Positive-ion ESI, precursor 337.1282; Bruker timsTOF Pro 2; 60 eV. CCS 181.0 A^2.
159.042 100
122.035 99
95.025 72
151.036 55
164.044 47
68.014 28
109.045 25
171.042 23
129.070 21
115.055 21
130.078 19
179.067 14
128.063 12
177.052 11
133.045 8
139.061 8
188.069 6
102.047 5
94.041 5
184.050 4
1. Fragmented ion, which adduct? [M+H]+
2. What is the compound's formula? C16H15F3N4O
3. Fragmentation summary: 171.042 C9H6F3+; 159.042 C8H6F3+; 151.036 C9H5F2+; 129.070 C10H9+; 122.035 C5H4N3O+
4. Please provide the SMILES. Nc1ncncc1C(=O)NC1(c2cccc(C(F)(F)F)c2)CCC1
5. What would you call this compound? 4-amino-N-{1-[3-(trifluoromethyl)phenyl]cyclobutyl}pyrimidine-5-carboxamide
